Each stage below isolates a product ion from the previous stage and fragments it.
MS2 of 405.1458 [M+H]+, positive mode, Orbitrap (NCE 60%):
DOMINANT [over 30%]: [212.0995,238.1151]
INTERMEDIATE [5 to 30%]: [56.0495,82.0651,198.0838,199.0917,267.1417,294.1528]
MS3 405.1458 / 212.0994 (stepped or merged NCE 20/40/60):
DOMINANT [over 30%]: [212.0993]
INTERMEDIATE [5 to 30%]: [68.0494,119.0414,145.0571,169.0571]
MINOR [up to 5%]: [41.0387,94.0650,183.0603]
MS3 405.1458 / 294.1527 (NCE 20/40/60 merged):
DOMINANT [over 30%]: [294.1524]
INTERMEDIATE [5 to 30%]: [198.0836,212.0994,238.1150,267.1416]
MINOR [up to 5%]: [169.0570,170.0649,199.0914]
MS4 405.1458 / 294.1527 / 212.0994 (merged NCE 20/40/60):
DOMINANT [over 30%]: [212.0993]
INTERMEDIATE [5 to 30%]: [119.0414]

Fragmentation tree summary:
C16H18F5N6O+, minus C6H6F3N3O gives C10H12F2N3+
MolecularFormula: C16H17F5N6O. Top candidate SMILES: FC(F)c1cc(N2CCN(Cc3nnc(C(F)(F)F)o3)CC2)nc(C2CC2)n1.
